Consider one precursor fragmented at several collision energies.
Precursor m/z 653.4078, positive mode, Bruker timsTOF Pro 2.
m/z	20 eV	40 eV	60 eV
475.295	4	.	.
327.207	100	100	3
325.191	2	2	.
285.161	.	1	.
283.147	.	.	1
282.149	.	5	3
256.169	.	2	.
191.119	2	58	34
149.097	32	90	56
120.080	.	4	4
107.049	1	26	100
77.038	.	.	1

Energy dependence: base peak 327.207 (C20H27N2O2+) at low CE -> 107.049 (C7H7O+) at high CE.
adduct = [2M+H]+
fragments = 327.207 C20H27N2O2+; 191.119 C11H15N2O+; 149.097 C10H13O+; 107.049 C7H7O+
formula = C20H26N2O2
name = N-ethyl-4-methyl-3-{[(4-propoxyphenyl)methyl]amino}benzamide
smiles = CCCOc1ccc(CNc2cc(C(=O)NCC)ccc2C)cc1
